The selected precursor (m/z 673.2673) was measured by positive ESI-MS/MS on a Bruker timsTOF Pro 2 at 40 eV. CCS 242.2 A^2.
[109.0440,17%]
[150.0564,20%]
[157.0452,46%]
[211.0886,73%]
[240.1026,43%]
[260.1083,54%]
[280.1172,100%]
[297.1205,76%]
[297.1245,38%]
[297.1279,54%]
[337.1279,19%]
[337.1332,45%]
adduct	[2M+H]+
formula	C17H18F2N2O3
smiles	CNC(=O)c1ccc(OC)c(NCc2ccccc2OC(F)F)c1
